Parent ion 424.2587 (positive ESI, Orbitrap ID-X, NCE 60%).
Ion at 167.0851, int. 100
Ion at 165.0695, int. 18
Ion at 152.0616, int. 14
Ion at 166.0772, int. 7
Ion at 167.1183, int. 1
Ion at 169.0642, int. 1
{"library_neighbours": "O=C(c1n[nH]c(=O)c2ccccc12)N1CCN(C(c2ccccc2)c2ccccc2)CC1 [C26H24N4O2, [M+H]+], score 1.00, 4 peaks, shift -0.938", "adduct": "[M+H]+", "formula": "C25H33N3O3", "fragments": "167.0851 C13H11+; 166.0772 C13H10+; 165.0695 C13H9+", "smiles": "CCC(C)C(NC(=O)N1CCN(C(c2ccccc2)c2ccccc2)CC1)C(=O)OC"}
